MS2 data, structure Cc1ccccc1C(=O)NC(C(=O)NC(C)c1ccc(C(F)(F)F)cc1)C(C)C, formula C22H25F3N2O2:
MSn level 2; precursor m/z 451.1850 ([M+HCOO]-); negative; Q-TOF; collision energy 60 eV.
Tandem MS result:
{91.0541, 10} <C7H7->,{91.0575, 7},{97.0059, 14},{134.0603, 20} <C8H8NO->,{145.0270, 100} <C7H4F3->,{146.0621, 7},{153.0502, 9} <C9H7F2->,{168.0658, 7},{174.0569, 24},{216.1032, 5} <C13H14NO2->,{233.1324, 5},{270.0599, 6}
